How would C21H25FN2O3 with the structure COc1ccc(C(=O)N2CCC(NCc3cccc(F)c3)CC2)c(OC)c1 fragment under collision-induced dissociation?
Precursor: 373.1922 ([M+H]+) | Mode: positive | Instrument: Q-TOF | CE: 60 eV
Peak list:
77.0392: 10, 92.0262: 5 <C6H4O+>, 107.0135: 9, 107.0498: 6, 122.0371: 37, 135.0453: 10, 150.0321: 15, 165.0556: 100 <C9H9O3+>
Ion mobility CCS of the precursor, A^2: 187.2
